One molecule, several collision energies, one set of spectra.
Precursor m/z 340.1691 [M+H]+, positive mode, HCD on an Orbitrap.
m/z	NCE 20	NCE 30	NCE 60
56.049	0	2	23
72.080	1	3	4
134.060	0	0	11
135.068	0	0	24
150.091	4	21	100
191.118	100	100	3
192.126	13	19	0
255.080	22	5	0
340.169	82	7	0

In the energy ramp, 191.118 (C11H15N2O+) starts as the base peak and 150.091 (C9H12NO+) ends as it.
Major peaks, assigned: 255.080 C11H15N2O3S+; 192.126 C11H16N2O+; 191.118 C11H15N2O+; 150.091 C9H12NO+; 135.068 C8H9NO+; 134.060 C8H8NO+; 56.049 C3H6N+. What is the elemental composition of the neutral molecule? C16H25N3O3S. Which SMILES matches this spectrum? COc1ccccc1N1CCN(S(=O)(=O)N2CCC(C)C2)CC1.
